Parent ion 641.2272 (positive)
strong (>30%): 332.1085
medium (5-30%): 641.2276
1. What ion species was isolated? [2M+Na]+
2. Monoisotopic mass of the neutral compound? 309.1188
3. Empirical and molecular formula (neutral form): C13H18F3NO4
4. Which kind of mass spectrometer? Bruker timsTOF Pro 2
5. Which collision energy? 20 eV
6. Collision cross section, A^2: 219.6
